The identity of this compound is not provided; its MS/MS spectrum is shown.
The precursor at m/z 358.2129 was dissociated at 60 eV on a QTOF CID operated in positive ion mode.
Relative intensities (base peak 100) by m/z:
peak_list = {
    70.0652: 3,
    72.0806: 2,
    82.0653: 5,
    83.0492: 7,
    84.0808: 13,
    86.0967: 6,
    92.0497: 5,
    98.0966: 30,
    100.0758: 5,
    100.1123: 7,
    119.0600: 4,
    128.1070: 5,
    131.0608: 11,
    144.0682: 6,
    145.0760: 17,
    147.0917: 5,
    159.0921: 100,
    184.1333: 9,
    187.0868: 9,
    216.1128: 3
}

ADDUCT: [M+H]+
NEUTRAL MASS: 357.2052
PRECURSOR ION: C20H28N3O3+
FRAGMENTS: 159.0921 C10H11N2+; 145.0760 C9H9N2+; 98.0966 C6H12N+
FORMULA: C20H27N3O3
RDBE: 9
GROUPS: amide, benzene ring, morpholine, imidazole
SMILES: CCc1nc2ccccc2n1CC(=O)N1CC(C)(C)OC2(CCOC2)C1
